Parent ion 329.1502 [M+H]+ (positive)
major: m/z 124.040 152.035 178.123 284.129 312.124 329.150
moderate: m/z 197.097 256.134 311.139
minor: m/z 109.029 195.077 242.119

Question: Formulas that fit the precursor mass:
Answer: C11H17F5N6 (-1.7 ppm), C18H20N2O4 (+1.9 ppm), C14H27F2O2PS (-2.5 ppm), C9H19F3N8S (+7.2 ppm), C17H23F2O2P (+7.8 ppm); 50 CHNOPSFCl formulas within 10 ppm
Question: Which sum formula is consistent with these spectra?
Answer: C18H20N2O4
Question: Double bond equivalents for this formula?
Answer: 10
Question: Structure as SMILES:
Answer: C1CN(C(=O)c2ccoc2CC(N)=O)CC(c2ccccc2C)O1
Question: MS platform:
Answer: Bruker timsTOF Pro 2
Question: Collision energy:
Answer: 20 eV
Question: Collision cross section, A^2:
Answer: 178.0
